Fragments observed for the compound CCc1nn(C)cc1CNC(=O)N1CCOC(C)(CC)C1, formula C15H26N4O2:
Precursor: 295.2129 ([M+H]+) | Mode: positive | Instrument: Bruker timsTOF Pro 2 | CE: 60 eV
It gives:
strong (>30%): 95.0608 123.0922 166.0979
medium (5-30%): 80.0502 82.0660 83.0604 108.0684 109.0766 111.0919
weak (<5%): 97.0765 107.0603 138.0672
